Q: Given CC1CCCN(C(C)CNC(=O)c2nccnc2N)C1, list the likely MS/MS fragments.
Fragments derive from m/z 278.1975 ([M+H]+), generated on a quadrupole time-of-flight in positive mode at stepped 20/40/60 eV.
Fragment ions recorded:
94.041: 752 = C4H4N3+
122.036: 330 = C5H4N3O+
140.145: 59 = C9H18N+
161.083: 65 = C8H9N4+
179.094: 999 = C8H11N4O+
278.198: 995 = C14H24N5O+
